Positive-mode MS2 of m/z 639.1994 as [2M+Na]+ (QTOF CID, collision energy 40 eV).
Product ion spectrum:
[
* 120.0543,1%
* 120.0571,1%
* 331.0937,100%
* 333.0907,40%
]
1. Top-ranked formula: C14H17ClN4O2
2. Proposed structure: CC(CNC(=O)Nc1ccn(C)n1)Oc1ccc(Cl)cc1
